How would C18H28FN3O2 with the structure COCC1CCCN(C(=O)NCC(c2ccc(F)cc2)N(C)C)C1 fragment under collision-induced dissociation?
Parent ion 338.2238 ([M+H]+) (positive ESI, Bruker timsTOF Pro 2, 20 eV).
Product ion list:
TALL (> 30 %):
156.1022	293.1666
MEDIUM (5–30 %):
102.0553	130.1229	209.1087	338.2241
SHORT (≤ 5 %):
124.0759
